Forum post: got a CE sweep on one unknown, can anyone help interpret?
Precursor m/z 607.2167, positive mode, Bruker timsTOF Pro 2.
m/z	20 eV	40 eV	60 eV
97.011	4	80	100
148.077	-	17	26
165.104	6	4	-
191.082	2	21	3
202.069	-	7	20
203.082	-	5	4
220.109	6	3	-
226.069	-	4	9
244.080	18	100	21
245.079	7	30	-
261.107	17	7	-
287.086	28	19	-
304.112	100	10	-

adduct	[2M+H]+
fragments	191.082 C10H11N2O2+, 148.077 C9H10NO+, 97.011 C5H5S+
formula	C15H17N3O2S
smiles	CC(=O)Nc1cccc(CNC(=O)NCc2cccs2)c1
